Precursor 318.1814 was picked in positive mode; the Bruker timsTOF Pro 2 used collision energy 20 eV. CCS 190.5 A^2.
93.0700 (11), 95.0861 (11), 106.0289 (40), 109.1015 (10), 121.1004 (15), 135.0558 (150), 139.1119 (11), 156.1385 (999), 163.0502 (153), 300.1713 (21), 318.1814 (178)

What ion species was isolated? [M+H]+
Formula: C17H23N3O3
Give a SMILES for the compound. O=C(NCC(=O)N1CCCC1C1CCOCC1)c1cccnc1
